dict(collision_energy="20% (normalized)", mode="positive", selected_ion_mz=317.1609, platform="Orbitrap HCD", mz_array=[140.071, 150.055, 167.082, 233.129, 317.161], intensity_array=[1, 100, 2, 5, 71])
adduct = [M+H]+
neutral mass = 316.1535
candidate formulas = C16H20N4O3 (+0.3 ppm), C16H28O2S2 (+1.7 ppm), C13H21FN4O4 (-3.4 ppm), C11H20F4N4O2 (+4.4 ppm); 19 CHNOPSFCl formulas within 5 ppm
formula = C16H20N4O3
fragments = 233.129 C13H17N2O2+, 150.055 C8H8NO2+
smiles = COc1cncc(C(=O)NC2CCCC2Oc2cn[nH]c2)c1C
